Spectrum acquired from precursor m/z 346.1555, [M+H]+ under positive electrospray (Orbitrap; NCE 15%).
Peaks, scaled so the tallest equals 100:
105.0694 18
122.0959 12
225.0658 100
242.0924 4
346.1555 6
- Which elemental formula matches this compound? C21H19N3O2
- The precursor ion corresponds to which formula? C21H20N3O2+
- Functional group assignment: amide, benzene ring, pyridine
- Structure, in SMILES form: CC(NC(=O)c1ccccc1NC(=O)c1cccnc1)c1ccccc1
